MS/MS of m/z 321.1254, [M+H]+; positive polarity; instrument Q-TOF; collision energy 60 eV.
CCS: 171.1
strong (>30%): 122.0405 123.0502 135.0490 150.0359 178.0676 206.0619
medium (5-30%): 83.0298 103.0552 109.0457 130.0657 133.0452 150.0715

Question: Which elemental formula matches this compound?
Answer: C16H17FN2O4
Question: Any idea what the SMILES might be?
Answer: O=C(O)C1CCN(C(=O)c2cc(N3CCCC3=O)ccc2F)C1
